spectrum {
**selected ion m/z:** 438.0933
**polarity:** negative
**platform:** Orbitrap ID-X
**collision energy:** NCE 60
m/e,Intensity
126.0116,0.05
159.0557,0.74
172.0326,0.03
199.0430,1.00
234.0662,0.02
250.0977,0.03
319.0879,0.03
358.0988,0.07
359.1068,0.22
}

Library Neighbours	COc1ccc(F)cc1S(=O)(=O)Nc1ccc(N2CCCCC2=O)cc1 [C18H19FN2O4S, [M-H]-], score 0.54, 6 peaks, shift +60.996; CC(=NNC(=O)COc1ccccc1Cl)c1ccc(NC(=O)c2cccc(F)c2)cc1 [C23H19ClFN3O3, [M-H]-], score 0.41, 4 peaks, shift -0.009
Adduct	[M-H]-
Neutral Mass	439.1002
Candidate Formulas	C13H20F2N7O4PS (+0.6 ppm), C22H18FN3O4S (+0.8 ppm), C13H27ClNO11P (-1.0 ppm), C11H20F3N5O8S (+4.8 ppm), C18H18FN3O9 (-4.9 ppm); 134 CHNOPSFCl formulas within 5 ppm
Formula	C22H18FN3O4S
Precursor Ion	C22H17FN3O4S-
Rdbe	15
Smiles	COc1ccc(S(=O)(=O)Nc2ccc(-n3c(C)nc4ccccc4c3=O)cc2)cc1F
